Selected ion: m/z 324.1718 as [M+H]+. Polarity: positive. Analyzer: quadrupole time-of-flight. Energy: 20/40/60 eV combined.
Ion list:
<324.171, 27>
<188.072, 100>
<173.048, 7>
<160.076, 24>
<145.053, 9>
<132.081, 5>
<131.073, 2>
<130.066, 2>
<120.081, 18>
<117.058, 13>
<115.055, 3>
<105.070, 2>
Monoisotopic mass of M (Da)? 323.1634
Composition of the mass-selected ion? C19H22N3O2+
The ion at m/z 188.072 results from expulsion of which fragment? C8H12N2
Which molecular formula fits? C19H21N3O2
Index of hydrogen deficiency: 11
Suggested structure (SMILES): Cc1ccc(C(C)NC(=O)c2ccc3c(c2)C(C)(C)C(=O)N3)nc1
